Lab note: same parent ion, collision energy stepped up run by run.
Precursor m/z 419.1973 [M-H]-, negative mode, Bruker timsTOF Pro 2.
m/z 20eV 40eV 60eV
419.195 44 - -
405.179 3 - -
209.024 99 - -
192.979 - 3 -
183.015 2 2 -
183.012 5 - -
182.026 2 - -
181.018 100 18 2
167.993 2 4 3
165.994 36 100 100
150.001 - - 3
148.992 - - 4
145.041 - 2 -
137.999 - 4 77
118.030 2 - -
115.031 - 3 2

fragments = 209.024 C8H6ClN4O-
formula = C20H29ClN6O2
smiles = COc1cc(-n2cnnn2)c(Cl)cc1C(=O)NCC(C(C)C)N1CCC(C)CC1
